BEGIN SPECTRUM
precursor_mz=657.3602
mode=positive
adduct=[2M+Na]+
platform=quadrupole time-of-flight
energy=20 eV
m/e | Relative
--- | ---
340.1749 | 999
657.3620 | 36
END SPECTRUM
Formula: C16H23N5O2
Fragments: 340.1749 C16H23N5NaO2+
